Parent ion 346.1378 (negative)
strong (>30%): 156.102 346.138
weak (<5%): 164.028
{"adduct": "[M-H]-", "formula": "C15H20F3N3O3", "smiles": "Cn1cc(CC(=O)N2CCCC(CCC(=O)O)C2)c(C(F)(F)F)n1", "instrument": "Orbitrap ID-X", "collision_energy": "NCE 20"}
